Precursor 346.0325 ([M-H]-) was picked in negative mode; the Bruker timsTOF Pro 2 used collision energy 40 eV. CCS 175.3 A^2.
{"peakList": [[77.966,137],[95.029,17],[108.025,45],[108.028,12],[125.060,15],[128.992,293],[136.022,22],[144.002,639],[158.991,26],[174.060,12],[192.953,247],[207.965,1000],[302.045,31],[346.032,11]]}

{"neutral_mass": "347.0394", "candidate_formulas": "C14H15ClFNO4S (+1.0 ppm), C10H5F4N7O3 (+2.2 ppm), C14H16Cl2FN3S (-8.1 ppm), C8H13F3N5O3PS (-8.9 ppm); 110 CHNOPSFCl formulas within 10 ppm", "formula": "C14H15ClFNO4S", "precursor_ion": "C14H14ClFNO4S-", "fragments": "302.045 C13H14ClFNO2S-; 207.965 C6H4ClFNO2S-; 192.953 C6H3ClFO2S-; 128.992 C6H3ClF-; 77.966 NO2S-", "rdbe": "7", "groups": "carboxylic acid, sulfonamide, benzene ring, piperidine, aryl fluoride, aryl chloride", "smiles": "O=C(O)C1CC12CCN(S(=O)(=O)c1cc(F)ccc1Cl)CC2"}
